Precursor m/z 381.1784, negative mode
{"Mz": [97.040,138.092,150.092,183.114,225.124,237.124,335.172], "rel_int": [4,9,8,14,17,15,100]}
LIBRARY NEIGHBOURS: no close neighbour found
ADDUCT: [M+HCOO]-
FORMULA: C16H24N4O4
FRAGMENTS: 335.172 C16H23N4O4-, 237.124 C12H17N2O3-, 225.124 C11H17N2O3-, 183.114 C9H15N2O2-, 150.092 C9H12NO-, 138.092 C8H12NO-, 97.040 C4H5N2O-
NEUTRAL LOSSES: CH2O2 (formic acid from the adduct) to 335.172
SMILES: CNC(=O)C12CCOCC1CN(C(=O)CCCc1nc(C)no1)C2
NAME: (3aR,7aR)-N-methyl-2-[4-(3-methyl-1,2,4-oxadiazol-5-yl)butanoyl]-octahydropyrano[3,4-c]pyrrole-7a-carboxamide
INSTRUMENT: Bruker timsTOF Pro 2
COLLISION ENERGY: stepped 20/40/60 eV
CCS: 204.7
